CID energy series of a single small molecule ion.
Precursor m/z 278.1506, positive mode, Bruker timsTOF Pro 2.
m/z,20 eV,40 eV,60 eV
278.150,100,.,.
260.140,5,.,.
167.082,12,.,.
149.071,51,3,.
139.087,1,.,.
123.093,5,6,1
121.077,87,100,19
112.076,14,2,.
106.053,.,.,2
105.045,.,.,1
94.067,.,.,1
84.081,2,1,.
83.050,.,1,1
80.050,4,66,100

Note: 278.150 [C14H20N3O3+] is the top peak at low CE, replaced by 80.050 [C5H6N+] once the energy is high.
Adduct	[M+H]+
Formula	C14H19N3O3
Smiles	Cc1nc(C)c(C(=O)N2CC(C)C(C(=O)O)C2)nc1C
